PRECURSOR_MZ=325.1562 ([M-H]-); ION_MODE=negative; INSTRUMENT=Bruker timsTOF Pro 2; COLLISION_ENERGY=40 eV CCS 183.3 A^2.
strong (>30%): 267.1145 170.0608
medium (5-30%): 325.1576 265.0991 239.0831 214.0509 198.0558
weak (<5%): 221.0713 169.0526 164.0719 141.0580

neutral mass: 326.1630
precursor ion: C19H21N2O3-
fragments: 267.1145 C16H15N2O2-; 265.0991 C16H13N2O2-; 239.0831 C14H11N2O2-; 214.0509 C12H8NO3-; 198.0558 C12H8NO2-; 170.0608 C11H8NO-; 169.0526 C11H7NO-; 141.0580 C10H7N-
formula: C19H22N2O3
rdbe: 10
groups: amide; alcohol; benzene ring; pyridine; pyrrolidine
smiles: CC(C)(O)C1CCCN1C(=O)c1ccc(-c2ccccc2)[nH]c1=O
